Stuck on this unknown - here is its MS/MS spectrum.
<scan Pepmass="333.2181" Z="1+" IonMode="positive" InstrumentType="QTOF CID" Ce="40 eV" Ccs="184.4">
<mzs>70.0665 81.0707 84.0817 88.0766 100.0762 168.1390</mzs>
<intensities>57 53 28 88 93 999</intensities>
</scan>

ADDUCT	[M+H]+
NEUTRAL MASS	332.2100
FRAGMENTS	168.1390 C10H18NO+; 100.0762 C5H10NO+; 88.0766 C4H10NO+
FORMULA	C19H28N2O3
GROUPS	amide, tertiary amine, benzene ring
SMILES	CCOc1ccccc1NC(=O)C(C)N1CCOCC2(CCC2)C1
